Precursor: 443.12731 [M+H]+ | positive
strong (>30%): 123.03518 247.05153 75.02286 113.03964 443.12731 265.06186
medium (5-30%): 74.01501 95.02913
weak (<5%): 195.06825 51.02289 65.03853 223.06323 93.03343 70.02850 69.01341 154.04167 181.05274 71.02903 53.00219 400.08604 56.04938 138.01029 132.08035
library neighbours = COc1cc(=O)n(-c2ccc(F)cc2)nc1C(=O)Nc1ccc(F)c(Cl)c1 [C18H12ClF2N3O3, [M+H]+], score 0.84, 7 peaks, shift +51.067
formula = C22H20ClFN4O3
precursor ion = C22H21ClFN4O3+
fragments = 247.05153 C12H8FN2O3+; 95.02913 C6H4F+; 75.02286 C6H3+
smiles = O=c1cc(OC)c(C(=O)N2CCN(c3cccc(Cl)c3)CC2)nn1-c1ccc(F)cc1
instrument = Orbitrap ID-X, MSn scans merged into one pseudo-MS2
collision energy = merged NCE 20/30/40/60
